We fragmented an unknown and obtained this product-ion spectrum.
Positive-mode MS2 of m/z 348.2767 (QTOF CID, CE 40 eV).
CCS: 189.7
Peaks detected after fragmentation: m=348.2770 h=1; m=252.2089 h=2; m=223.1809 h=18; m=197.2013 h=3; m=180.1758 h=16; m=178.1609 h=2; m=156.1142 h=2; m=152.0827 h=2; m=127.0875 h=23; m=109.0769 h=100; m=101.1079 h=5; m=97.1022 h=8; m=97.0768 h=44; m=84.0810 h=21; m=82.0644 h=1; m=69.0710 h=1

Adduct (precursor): [M+H]+. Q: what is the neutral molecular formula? C19H33N5O. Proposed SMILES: Cn1ncc(CNC(=O)NC2CCN(C3CCC(C)CC3)CC2)c1C.
